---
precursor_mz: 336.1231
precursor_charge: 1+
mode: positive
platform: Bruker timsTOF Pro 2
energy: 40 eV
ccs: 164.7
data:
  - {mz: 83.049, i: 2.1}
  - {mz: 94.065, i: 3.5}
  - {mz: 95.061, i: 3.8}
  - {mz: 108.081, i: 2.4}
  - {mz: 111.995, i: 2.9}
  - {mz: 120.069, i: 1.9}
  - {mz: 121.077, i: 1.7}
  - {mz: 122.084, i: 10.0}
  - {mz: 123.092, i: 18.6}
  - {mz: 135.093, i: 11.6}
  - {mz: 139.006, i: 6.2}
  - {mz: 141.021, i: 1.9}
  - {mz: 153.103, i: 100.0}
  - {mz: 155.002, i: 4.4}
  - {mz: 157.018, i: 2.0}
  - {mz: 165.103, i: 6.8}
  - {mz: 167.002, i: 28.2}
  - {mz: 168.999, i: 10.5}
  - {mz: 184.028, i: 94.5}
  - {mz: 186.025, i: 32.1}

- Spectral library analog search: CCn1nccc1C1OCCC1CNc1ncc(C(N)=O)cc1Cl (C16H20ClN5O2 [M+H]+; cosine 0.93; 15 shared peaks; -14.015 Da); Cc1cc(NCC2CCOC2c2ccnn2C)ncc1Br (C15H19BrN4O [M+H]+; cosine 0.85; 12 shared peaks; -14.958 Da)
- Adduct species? [M+H]+
- Give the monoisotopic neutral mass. 335.1149
- Composition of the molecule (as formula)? C15H18ClN5O2
- Precursor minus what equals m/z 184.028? C8H12N2O
- Annotated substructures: amide, pyridine, pyrazole, aryl chloride
- Structure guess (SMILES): Cn1nccc1C1OCCC1CNc1ncc(C(N)=O)cc1Cl
